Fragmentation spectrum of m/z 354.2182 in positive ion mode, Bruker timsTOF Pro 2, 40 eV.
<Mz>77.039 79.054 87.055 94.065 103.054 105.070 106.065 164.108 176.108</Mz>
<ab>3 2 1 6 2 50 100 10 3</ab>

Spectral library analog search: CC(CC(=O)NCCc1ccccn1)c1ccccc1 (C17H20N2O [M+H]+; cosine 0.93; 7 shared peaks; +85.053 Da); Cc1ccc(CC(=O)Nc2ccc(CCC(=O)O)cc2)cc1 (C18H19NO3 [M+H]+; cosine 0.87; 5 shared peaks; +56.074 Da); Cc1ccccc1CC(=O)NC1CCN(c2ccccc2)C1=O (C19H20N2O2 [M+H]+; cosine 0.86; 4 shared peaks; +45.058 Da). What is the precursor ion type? [M+H]+. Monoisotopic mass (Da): 353.2103. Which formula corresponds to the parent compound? C21H27N3O2. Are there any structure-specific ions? 77.039 = phenyl. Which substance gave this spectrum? 2-methyl-N-[4-({[methyl(1-phenylethyl)carbamoyl]amino}methyl)phenyl]propanamide. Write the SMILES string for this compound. CC(C)C(=O)Nc1ccc(CNC(=O)N(C)C(C)c2ccccc2)cc1.
